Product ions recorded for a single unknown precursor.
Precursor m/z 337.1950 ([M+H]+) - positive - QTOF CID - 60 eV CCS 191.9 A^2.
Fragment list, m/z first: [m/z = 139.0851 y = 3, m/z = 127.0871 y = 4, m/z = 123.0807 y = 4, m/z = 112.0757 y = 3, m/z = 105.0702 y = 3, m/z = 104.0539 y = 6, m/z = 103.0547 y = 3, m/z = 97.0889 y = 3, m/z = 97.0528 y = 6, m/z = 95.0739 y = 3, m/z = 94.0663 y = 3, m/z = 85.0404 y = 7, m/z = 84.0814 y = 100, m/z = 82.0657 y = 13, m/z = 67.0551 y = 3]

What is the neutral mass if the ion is [M+H]+? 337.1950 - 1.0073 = 336.1877 Da.
Of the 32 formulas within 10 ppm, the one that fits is C18H28N2O2S (+1.7 ppm, RDBE 6).
Fragment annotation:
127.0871 C6H11N2O+, loss of C12H18OS
123.0807 C8H11O+, loss of C10H18N2OS
104.0539 C4H10NS+, loss of C14H19NO2
97.0528 C5H7NO+, loss of C13H22NOS
85.0404 C3H5N2O+, loss of C15H24OS
84.0814 C5H10N+, loss of C13H19NO2S; tetrahydropyridinium (piperidine type)
82.0657 C5H8N+, loss of C13H21NO2S
Interpreted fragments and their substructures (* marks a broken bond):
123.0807 *Oc1cc(C)ccc1C
104.0539 *C(N)CCSC
97.0528 *OC1CCN(*)CC1
84.0814 *C1CCN(*)CC1
So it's CSCCC(N)C(=O)N1CCC(Oc2cc(C)ccc2C)CC1, which fits C18H28N2O2S.
